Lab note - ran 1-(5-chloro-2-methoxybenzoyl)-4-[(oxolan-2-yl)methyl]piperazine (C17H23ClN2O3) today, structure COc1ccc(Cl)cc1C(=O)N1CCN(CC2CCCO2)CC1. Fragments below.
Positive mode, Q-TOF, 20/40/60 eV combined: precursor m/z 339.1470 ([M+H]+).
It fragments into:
MAJOR (> 30 %)	169.0058 [C8H6ClO2+] 339.1479 [C17H24ClN2O3+]
MODERATE (5–30 %)	77.0387 [C6H5+] 111.0001 [C6H4Cl+] 125.9872 [C6H3ClO+] 153.9821 [C7H3ClO2+]
MINOR (≤ 5 %)	113.0160 [C6H6Cl+] 296.1046 [C15H19ClNO3+]
Collision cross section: 185.1
